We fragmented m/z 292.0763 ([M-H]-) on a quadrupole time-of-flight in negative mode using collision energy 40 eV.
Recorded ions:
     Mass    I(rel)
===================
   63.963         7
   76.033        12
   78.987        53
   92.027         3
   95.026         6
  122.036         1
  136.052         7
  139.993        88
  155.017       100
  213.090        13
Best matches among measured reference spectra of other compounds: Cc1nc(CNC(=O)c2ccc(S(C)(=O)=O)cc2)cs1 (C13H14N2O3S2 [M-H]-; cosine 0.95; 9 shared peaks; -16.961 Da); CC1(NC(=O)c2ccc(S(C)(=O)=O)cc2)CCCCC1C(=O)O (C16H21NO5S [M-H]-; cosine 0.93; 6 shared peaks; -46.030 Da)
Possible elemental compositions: C13H15N3O3S (+0.6 ppm), C8H10F3N7O2 (-4.2 ppm), C7H18Cl2FN5O2 (+4.8 ppm); 44 CHNOPSFCl formulas within 10 ppm
Which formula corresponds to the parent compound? C13H15N3O3S
Fragment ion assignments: 213.090 C12H11N3O-; 155.017 C7H7O2S-; 136.052 C6H6N3O-; 78.987 CH3O2S-; 76.033 C6H4-
In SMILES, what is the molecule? Cc1nn(C)cc1NC(=O)c1ccc(S(C)(=O)=O)cc1
